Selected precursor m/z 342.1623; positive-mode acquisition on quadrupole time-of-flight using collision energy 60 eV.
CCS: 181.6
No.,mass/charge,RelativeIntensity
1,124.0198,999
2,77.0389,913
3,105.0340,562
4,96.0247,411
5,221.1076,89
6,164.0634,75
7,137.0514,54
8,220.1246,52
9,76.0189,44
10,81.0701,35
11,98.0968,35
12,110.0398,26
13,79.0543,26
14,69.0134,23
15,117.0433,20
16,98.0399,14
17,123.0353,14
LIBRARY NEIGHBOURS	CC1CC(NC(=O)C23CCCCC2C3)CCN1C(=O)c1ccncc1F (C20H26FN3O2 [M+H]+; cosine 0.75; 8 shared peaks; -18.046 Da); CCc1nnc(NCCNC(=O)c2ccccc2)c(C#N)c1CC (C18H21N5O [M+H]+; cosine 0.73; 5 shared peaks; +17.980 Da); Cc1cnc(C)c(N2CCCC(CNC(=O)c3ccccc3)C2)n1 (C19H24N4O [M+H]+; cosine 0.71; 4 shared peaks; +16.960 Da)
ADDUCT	[M+H]+
CANDIDATE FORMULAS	C20H24NO2P (+1.6 ppm), C19H20FN3O2 (+3.1 ppm), C9H18F3N9O2 (+4.3 ppm); 43 CHNOPSFCl formulas within 10 ppm
FORMULA	C19H20FN3O2
FRAGMENTS	220.1246 C12H15FN3+, 164.0634 C8H7FN3+, 137.0514 C7H6FN2+, 124.0198 C6H3FNO+, 105.0340 C7H5O+, 96.0247 C5H3FN+, 81.0701 C6H9+, 77.0389 C6H5+
DIAGNOSTIC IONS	105.0340 = benzoyl, 77.0389 = phenyl
GROUPS	amide, benzene ring, pyridine, piperidine, aryl fluoride
SMILES	O=C(NCC1CCCCN1C(=O)c1ccncc1F)c1ccccc1
NAME	N-{[1-(3-fluoropyridine-4-carbonyl)piperidin-2-yl]methyl}benzamide
